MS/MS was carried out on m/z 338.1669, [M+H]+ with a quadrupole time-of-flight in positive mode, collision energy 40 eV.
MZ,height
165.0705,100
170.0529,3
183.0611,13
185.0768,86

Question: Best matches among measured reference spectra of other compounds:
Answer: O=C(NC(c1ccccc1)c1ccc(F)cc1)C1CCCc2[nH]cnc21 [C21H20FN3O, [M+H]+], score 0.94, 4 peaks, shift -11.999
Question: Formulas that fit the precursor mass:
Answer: C11H23N5O7 (-0.4 ppm), C20H20FN3O (+1.7 ppm), C18H25FNO2P (-3.2 ppm), C15H26F2NO3P (-6.6 ppm), C11H23F4N3O4 (-8.4 ppm); 37 CHNOPSFCl formulas within 10 ppm
Question: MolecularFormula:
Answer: C20H20FN3O
Question: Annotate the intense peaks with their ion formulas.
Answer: 185.0768 C13H10F+; 183.0611 C13H8F+; 165.0705 C10H10FO+
Question: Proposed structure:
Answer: Cn1cc(CCC(=O)NC(c2ccccc2)c2cccc(F)c2)cn1
